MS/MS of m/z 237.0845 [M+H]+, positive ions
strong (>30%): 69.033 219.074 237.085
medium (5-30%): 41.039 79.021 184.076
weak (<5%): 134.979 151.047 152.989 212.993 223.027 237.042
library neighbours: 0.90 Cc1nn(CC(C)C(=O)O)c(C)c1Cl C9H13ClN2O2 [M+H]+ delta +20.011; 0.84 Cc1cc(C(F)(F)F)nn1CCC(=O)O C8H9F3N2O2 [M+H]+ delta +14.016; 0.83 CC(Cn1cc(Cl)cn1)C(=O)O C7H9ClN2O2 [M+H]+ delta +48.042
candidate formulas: C9H11F3N2O2 (-0.2 ppm), C10H15F2O2P (-2.3 ppm), C7H16N4OS2 (+2.8 ppm); 8 CHNOPSFCl formulas within 5 ppm
formula: C9H11F3N2O2
fragments: 219.074 C9H10F3N2O+, 69.033 C4H5O+, 41.039 C3H5+
neutral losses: H2O (water) to 219.074
groups: carboxylic acid, pyrazole, trifluoromethyl
smiles: C(C)(Cn1nc(C(F)(F)F)cc1C)C(=O)O
instrument: Orbitrap ID-X
collision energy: NCE 15
